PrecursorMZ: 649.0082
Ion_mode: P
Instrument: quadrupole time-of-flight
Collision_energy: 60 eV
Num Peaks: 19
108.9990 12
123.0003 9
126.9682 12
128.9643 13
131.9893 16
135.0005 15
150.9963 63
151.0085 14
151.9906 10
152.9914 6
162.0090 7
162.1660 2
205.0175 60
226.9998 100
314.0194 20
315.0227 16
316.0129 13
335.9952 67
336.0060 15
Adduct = [2M+Na]+
Neutral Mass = 313.0092
Formula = C13H7N5OS2
Fragments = 150.9963 C6H3N2OS+, 135.0005 C6H3N2S+, 123.0003 C5H3N2S+
Smiles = c1csc(-c2nnc(Sc3ccc4nccnc4n3)o2)c1
Name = 2-{pyrido[2,3-b]pyrazin-6-ylsulfanyl}-5-(thiophen-2-yl)-1,3,4-oxadiazole
